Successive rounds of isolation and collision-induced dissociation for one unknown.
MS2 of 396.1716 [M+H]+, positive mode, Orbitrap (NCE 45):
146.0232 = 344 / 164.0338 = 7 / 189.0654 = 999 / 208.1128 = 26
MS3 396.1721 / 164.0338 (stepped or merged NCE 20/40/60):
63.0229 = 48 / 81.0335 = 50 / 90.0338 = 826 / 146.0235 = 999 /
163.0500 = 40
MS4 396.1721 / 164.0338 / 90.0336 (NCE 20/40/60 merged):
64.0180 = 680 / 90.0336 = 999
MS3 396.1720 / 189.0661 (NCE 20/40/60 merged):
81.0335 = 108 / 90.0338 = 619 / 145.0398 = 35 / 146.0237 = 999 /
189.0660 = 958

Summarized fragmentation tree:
C22H23FN3O3+, minus C12H14FNO gives C10H9N2O2+
1. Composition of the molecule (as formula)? C22H22FN3O3
2. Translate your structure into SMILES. O=C(c1ccc(F)cc1)C1CCN(CCn2c(=O)[nH]c3ccccc3c2=O)CC1
3. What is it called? Ketanserin
